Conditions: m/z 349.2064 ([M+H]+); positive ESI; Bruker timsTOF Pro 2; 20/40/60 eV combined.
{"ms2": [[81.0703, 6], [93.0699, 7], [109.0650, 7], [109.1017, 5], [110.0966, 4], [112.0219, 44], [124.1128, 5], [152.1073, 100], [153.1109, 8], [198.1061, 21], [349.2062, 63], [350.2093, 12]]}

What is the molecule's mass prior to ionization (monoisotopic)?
348.1984
Major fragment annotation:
198.1061 C9H16N3S+; 152.1073 C9H14NO+; 112.0219 C5H6NS+
What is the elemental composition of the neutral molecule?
C18H28N4OS
Best-matching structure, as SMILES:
Cc1ncc(CN2CCN(C(=O)CC3CC4CCC(C3)N4)CC2)s1
